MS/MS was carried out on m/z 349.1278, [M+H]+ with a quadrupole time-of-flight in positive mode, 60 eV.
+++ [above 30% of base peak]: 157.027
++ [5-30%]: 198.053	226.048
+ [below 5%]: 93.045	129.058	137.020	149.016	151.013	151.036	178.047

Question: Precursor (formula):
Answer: C17H16F3N4O+
Question: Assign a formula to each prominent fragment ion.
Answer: 226.048 C11H7F3NO+, 198.053 C10H7F3N+
Question: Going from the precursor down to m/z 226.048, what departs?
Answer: C6H9N3
Question: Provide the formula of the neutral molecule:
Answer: C17H15F3N4O
Question: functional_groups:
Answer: amide, benzene ring, indole, trifluoromethyl
Question: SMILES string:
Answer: c1(C(=O)N(C)Cc2cnccn2)cc2cc(C(F)(F)F)ccc2n1C
